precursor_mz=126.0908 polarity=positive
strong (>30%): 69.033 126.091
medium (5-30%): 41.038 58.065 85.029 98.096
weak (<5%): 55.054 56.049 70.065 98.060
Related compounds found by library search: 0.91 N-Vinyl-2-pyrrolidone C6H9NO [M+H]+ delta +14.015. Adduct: [M+H-H2O]+. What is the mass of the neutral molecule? 143.0946. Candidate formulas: C7H13NO2 (-3.8 ppm). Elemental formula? C7H13NO2. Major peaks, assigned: 98.096 C6H12N+, 69.033 C4H5O+, 58.065 C3H8N+, 55.054 C4H7+, 41.038 C3H5+. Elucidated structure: O=C(O)C1CCNC1CC. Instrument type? Orbitrap ID-X. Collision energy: NCE 30.
